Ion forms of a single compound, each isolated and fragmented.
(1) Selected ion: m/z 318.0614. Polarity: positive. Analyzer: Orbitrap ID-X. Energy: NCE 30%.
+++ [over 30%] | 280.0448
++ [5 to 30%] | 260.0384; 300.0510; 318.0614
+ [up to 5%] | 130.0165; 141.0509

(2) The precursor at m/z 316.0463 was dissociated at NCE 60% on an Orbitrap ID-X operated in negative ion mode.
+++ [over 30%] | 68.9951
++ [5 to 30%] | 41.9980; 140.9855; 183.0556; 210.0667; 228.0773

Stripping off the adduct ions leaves 317.0541 from 318.0614 as [M+H]+; 317.0536 from 316.0463 as [M-H]-.
Which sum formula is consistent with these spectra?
C13H11ClF3N3O
Main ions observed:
from the [M+H]+ precursor, 300.0510 C13H10ClF3N3+; 280.0448 C13H9ClF2N3+; 260.0384 C13H8ClFN3+; 130.0165 C4H5ClN3+
SMILES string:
c1(NCC(O)(c2ccccc2)C(F)(F)F)ncc(Cl)cn1
Record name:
3-[(5-Chloropyrimidin-2-yl)amino]-1,1,1-trifluoro-2-phenylpropan-2-ol
